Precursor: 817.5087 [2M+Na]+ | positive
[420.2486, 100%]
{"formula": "C21H31N7O", "precursor_ion": "C42H62N14NaO2+", "instrument": "Bruker timsTOF Pro 2", "collision_energy": "20/40/60 eV combined", "ccs": "281.8"}
